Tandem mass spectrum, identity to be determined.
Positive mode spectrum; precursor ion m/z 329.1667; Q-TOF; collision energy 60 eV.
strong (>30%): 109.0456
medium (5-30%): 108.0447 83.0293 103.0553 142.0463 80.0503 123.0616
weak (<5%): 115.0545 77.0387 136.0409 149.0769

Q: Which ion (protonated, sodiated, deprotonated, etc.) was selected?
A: [M+H]+
Q: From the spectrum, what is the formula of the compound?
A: C19H21FN2O2
Q: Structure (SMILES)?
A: CC1(Cc2ccc(F)cc2)CCCN1Cc1cncc(C(=O)O)c1
Q: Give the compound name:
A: 5-({2-[(4-fluorophenyl)methyl]-2-methylpyrrolidin-1-yl}methyl)pyridine-3-carboxylic acid
